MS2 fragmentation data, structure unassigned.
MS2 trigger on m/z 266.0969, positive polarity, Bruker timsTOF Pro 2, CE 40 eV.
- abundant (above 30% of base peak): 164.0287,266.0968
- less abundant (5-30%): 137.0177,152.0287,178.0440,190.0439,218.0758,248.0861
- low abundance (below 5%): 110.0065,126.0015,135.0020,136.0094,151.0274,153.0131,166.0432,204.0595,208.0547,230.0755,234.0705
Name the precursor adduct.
[M+H]+
So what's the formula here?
C12H15N3O2S
Compound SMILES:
OCC1CN(c2ncnc3sccc23)CCC1O
